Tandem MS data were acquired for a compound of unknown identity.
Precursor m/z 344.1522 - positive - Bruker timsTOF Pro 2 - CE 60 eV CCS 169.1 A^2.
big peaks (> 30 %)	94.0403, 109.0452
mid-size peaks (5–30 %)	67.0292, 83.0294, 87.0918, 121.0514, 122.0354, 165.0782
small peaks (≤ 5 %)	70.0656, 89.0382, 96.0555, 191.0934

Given [M+H]+, one obtains M = 344.1522 - 1.0073 = 343.1449 Da.
Taking C17H18FN5O2 from the 50 candidates at 10 ppm (+1.4 ppm error, RDBE 11).
Peak-by-peak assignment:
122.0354 C5H4N3O+, loss of C12H15FN2O
121.0514 C5H5N4+, loss of C12H14FNO2
109.0452 C7H6F+, loss of C10H13N5O2; fluorobenzyl
94.0403 C4H4N3+, loss of C13H15FN2O2
87.0918 C4H11N2+, loss of C13H8FN3O2
The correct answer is 1-[4-(3-aminopyrazine-2-carbonyl)piperazin-1-yl]-2-(4-fluorophenyl)ethan-1-one, C17H18FN5O2, SMILES Nc1nccnc1C(=O)N1CCN(C(=O)Cc2ccc(F)cc2)CC1.
